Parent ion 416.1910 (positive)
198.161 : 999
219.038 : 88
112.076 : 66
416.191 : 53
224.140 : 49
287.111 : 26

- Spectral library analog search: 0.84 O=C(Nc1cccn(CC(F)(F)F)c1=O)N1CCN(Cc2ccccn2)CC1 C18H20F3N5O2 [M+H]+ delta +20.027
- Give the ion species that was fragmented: [M+H]+
- Which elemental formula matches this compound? C18H24F3N5O3
- Functional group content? urea, pyridine, piperidine, piperazine, trifluoromethyl
- SMILES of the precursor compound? O=C(Nc1cccn(CC(F)(F)F)c1=O)N1CCN(C(=O)N2CCCCC2)CC1
- Give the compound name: N-[2-oxo-1-(2,2,2-trifluoroethyl)-1,2-dihydropyridin-3-yl]-4-(piperidine-1-carbonyl)piperazine-1-carboxamide
- MS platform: Bruker timsTOF Pro 2
- CE: 20 eV
- Collision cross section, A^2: 187.4
